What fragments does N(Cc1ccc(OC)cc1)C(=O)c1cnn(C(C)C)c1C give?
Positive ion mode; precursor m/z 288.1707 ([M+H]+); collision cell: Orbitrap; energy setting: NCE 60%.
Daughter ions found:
**dominant** 121.0644 [C8H9O+]
**intermediate** 109.0392 [C5H5N2O+],95.0487 [C6H7O+],91.0539 [C7H7+]
**minor** 78.0461 [C6H6+],77.0382 [C6H5+]
